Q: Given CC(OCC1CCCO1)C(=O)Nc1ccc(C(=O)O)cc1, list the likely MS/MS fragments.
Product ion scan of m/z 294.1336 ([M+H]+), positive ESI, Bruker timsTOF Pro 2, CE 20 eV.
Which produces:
```text
<294.1335, 4> [C15H20NO5+]
<210.0759, 3> [C10H12NO4+]
<164.0718, 5> [C9H10NO2+]
<129.0914, 28> [C7H13O2+]
<120.0453, 4> [C7H6NO+]
<101.0598, 4> [C5H9O2+]
<85.0651, 100> [C5H9O+]
<67.0546, 7> [C5H7+]
```
Ion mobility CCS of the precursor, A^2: 171.6
